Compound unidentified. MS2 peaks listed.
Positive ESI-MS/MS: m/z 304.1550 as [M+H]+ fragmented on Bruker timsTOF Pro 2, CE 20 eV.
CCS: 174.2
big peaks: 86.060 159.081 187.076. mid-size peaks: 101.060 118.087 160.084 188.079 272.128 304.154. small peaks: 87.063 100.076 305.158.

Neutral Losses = CH4O (methanol) to 272.128
Formula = C17H21NO4
Smiles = COC(=O)CCCNC(=O)Cc1coc2c(C)c(C)ccc12
Name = methyl 4-[2-(6,7-dimethyl-1-benzofuran-3-yl)acetamido]butanoate
